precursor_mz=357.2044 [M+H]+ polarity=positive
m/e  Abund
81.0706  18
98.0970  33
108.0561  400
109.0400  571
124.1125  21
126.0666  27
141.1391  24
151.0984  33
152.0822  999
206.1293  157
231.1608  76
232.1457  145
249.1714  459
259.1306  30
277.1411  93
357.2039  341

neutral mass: 356.1961
candidate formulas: C20H27F3O2 (+2.3 ppm), C18H24N6O2 (+2.9 ppm), C12H26F2N6O4 (-3.5 ppm), C14H29FN2O7 (+3.5 ppm), C13H30FN4O4P (-4.9 ppm); 48 CHNOPSFCl formulas within 10 ppm
formula: C18H24N6O2
fragments: 249.1714 C13H21N4O+; 152.0822 C7H10N3O+; 109.0400 C5H5N2O+
smiles: Cc1cn[nH]c1C(=O)N1CCN(C(=O)c2[nH]ncc2C)C2CCCCC21
instrument: Bruker timsTOF Pro 2
collision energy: 20/40/60 eV combined
ccs: 181.6
